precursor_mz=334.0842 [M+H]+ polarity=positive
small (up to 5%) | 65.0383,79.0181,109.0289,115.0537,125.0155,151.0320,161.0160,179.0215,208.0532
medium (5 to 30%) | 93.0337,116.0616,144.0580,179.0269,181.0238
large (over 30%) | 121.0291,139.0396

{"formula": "C17H16ClNO4", "precursor_ion": "C17H17ClNO4+", "fragments": "179.0269 C10H8ClO+, 139.0396 C7H7O3+, 121.0291 C7H5O2+, 116.0616 C9H8+, 93.0337 C6H5O+", "smiles": "Cc1oc(CNC(=O)C2CC2c2cccc(Cl)c2)cc1C(=O)O", "name": "5-({[2-(3-chlorophenyl)cyclopropyl]formamido}methyl)-2-methylfuran-3-carboxylic acid", "instrument": "Bruker timsTOF Pro 2", "collision_energy": "stepped 20/40/60 eV", "ccs": "186.8"}
